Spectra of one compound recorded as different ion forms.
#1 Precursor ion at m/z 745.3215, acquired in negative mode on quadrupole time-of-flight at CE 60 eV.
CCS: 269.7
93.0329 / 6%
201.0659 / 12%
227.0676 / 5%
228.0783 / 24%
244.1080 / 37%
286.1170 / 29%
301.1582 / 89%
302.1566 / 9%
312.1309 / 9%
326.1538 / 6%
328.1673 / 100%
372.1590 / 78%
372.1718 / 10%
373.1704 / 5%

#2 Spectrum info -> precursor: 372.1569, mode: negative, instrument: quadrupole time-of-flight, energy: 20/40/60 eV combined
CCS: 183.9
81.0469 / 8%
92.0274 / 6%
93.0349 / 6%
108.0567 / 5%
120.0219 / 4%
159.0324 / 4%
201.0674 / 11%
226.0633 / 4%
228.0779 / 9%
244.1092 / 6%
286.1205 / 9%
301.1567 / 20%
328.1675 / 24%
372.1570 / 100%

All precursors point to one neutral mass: 373.1644 from 745.3215 as [2M-H]-; 373.1642 from 372.1569 as [M-H]-.
formula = C19H23N3O5
fragments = from the [2M-H]- precursor, 328.1673 C18H22N3O3-; 244.1080 C13H14N3O2-; 228.0783 C12H10N3O2-; 93.0329 C6H5O-
smiles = CC(C)(C(=O)O)n1cc(NC(=O)c2ccc(OC3CCOCC3)cc2)cn1
name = 2-methyl-2-{4-[4-(oxan-4-yloxy)benzamido]-1H-pyrazol-1-yl}propanoic acid
